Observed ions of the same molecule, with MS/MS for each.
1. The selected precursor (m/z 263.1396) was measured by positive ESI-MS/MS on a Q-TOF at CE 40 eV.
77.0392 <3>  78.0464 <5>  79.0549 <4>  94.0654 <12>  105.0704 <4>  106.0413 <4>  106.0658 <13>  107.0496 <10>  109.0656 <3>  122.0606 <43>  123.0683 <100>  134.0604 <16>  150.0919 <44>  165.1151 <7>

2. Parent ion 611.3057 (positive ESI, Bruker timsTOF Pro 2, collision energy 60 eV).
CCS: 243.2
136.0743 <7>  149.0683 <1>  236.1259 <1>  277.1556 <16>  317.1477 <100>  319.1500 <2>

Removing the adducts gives 294.1585 from 263.1396 as [M+H-CH3OH]+, 294.1582 from 611.3057 as [2M+Na]+.
{"formula": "C15H22N2O4", "fragments": "from the [2M+Na]+ precursor, 317.1477 C15H22N2NaO4+; 136.0743 C6H11NNaO+", "smiles": "N1(C(=O)c2oc(C)cc2C)CCCC1(COC)C(=O)NC"}
